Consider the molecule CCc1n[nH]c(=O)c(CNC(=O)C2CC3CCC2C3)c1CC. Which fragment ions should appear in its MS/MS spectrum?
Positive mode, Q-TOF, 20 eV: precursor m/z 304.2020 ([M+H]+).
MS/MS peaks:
30-100%	165.103 [C9H13N2O+] 182.129 [C9H16N3O+] 304.202 [C17H26N3O2+]
5-30%	95.086 [C7H11+] 123.081 [C8H11O+] 286.192 [C17H24N3O+]
